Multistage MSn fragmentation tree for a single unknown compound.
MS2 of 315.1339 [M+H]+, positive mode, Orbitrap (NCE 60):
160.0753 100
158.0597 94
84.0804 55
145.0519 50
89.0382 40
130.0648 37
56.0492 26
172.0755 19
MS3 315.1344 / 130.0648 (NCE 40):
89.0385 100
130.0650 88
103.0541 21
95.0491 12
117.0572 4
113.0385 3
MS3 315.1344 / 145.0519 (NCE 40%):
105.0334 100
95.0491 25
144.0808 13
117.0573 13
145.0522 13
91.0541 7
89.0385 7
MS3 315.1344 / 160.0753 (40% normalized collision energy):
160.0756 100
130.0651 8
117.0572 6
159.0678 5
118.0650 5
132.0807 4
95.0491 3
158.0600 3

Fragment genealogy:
C17H19N2O4+, minus C8H11NO4 gives C9H8N+
C17H19N2O4+, minus C8H12NO3 gives C9H7NO+
C17H19N2O4+, minus C7H9NO3 gives C10H10NO+
FORMULA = C17H18N2O4
SMILES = Cn1c(C(=O)N2CCCC(C(=O)O)C2)cc(=O)c2ccccc21
